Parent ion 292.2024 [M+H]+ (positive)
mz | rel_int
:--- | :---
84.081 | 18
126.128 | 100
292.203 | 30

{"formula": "C16H25N3O2", "groups": "amide, alcohol, tertiary amine, aniline nitrogen, benzene ring, piperidine", "smiles": "CC(C)N1CCC(Nc2cccc(NC(=O)CO)c2)CC1", "instrument": "Bruker timsTOF Pro 2", "collision_energy": "20/40/60 eV combined", "ccs": "167.8"}
